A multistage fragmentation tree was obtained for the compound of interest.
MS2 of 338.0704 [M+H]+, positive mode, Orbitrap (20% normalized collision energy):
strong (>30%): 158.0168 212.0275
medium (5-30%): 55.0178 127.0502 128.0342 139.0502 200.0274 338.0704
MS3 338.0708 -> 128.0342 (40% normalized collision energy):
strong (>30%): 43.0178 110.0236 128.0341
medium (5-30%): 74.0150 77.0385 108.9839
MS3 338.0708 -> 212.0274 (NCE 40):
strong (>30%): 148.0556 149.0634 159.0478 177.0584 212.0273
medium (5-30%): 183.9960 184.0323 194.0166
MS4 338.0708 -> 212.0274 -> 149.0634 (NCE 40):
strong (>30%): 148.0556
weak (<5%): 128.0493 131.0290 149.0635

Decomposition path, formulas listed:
C15H14ClFN3O3+ -(C5H6N2O2)-> C10H8ClFNO+ -(CClO)-> C9H8FN+
Formula: C15H13ClFN3O3
Smiles: Cc1cc(C(=O)N2CC(C(=O)Nc3ccc(F)c(Cl)c3)C2)no1
